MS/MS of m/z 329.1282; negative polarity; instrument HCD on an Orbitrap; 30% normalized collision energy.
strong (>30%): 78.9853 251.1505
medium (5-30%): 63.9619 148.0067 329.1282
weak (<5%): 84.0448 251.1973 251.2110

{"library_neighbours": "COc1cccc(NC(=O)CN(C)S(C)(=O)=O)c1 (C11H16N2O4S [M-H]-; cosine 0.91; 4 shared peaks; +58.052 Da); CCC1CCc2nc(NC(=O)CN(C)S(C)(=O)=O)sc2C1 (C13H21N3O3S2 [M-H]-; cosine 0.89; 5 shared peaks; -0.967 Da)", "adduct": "[M-H]-", "neutral_mass": "330.1362", "formula": "C13H22N4O4S", "smiles": "CN(CC(=O)Nc1cnn(CC2CCOCC2)c1)S(C)(=O)=O"}
